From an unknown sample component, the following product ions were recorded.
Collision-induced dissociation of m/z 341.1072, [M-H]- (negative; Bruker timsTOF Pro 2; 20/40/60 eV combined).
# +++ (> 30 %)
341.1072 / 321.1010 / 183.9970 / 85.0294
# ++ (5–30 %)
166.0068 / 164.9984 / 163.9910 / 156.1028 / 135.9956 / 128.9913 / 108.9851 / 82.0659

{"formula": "C16H20ClFN2O3", "smiles": "CC1CN(C(=O)NCc2ccc(Cl)cc2F)CC2(CCOC2)O1", "name": "N-[(4-chloro-2-fluorophenyl)methyl]-7-methyl-2,6-dioxa-9-azaspiro[4.5]decane-9-carboxamide"}
